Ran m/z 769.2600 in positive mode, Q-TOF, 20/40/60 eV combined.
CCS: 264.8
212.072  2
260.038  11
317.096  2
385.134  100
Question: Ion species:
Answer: [2M+H]+
Question: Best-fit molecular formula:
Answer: C19H20N4O3S
Question: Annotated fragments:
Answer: 260.038 C13H10NO3S+
Question: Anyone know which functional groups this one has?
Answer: lactam; sulfonamide; benzene ring; imidazole
Question: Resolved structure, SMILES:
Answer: CCN1C(=O)c2cccc3c(S(=O)(=O)NCCCn4ccnc4)ccc1c23
